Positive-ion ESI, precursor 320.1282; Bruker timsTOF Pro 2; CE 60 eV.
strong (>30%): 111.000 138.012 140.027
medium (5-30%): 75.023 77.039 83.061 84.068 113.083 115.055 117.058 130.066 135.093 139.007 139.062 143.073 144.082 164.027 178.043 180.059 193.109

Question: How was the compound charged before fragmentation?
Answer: [M+H]+
Question: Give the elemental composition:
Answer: C15H18ClN5O
Question: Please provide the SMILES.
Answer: Cc1c(NC(=O)C2CCN(c3ccccc3Cl)C2)nnn1C
